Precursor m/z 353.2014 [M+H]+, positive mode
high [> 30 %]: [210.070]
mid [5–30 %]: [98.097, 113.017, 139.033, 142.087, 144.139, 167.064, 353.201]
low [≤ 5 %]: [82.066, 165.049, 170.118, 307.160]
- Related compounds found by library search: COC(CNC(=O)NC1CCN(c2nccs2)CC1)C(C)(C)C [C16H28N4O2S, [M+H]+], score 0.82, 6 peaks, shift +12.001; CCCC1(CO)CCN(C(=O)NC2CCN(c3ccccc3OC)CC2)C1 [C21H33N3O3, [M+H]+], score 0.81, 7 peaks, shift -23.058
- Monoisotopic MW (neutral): 352.1933
- Which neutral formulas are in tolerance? C14H29FN4O3S (-0.9 ppm), C17H28N4O2S (+2.3 ppm), C12H29ClN8S (+4.8 ppm), C16H32O6S (+6.1 ppm); 37 CHNOPSFCl formulas within 10 ppm
- What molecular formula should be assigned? C17H28N4O2S
- Assigned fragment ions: 210.070 C9H12N3OS+; 167.064 C8H11N2S+; 144.139 C8H18NO+; 113.017 C4H5N2S+; 98.097 C6H12N+
- Unsaturation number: 6
- Resolved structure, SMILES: CCOC1(C)CCN(C(=O)NC2CCN(c3nccs3)CC2)CC1
- MS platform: Bruker timsTOF Pro 2
- Collision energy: stepped 20/40/60 eV
- Collision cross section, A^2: 188.5
